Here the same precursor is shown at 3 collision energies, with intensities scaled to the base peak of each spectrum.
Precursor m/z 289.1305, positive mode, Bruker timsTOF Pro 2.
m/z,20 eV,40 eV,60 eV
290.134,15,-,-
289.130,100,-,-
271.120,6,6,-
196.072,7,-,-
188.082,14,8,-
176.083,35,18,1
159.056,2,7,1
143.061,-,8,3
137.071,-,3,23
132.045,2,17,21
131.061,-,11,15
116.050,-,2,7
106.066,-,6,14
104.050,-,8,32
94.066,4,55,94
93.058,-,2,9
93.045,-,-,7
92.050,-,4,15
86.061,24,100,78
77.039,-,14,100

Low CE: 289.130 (C14H17N4O3+) most intense. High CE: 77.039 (C6H5+) most intense.
Q: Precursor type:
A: [M+H]+
Q: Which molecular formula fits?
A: C14H16N4O3
Q: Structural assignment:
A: O=C(Cc1noc(C2CNCCO2)n1)Nc1ccccc1
